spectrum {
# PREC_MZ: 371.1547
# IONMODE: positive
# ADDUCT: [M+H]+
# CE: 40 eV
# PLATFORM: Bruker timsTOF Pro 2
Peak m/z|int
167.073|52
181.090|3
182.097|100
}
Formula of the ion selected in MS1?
C19H23N4O2S+
What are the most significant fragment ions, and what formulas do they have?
182.097 C13H12N+; 167.073 C12H9N+
What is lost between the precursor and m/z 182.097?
C6H11N3O2S
Composition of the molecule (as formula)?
C19H22N4O2S
RDB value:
11
What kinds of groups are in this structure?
sulfonamide, benzene ring, pyridine, pyrazole
Proposed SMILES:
Cc1ccc(C(NS(=O)(=O)c2c(C)nn(C)c2C)c2ccccn2)cc1
